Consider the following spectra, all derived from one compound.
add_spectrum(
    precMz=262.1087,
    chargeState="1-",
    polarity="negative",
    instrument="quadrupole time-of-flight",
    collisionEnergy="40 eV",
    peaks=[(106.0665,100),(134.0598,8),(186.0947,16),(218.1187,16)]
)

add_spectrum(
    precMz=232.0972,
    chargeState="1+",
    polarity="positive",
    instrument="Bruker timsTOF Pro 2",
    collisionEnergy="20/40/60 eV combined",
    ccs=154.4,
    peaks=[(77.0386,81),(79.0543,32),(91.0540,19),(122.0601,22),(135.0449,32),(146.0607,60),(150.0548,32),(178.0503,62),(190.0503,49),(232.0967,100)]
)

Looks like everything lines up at 263.1160 from 262.1087 as [M-H]-, 263.1161 from 232.0972 as [M+H-CH3OH]+ neutral.
FORMULA: C14H17NO4
FRAGMENTS: from the [M-H]- precursor, 218.1187 C13H16NO2-, 134.0598 C8H8NO-, 106.0665 C7H8N-
SMILES: COC(C(=O)Nc1ccc(C(=O)O)c(C)c1)C1CC1
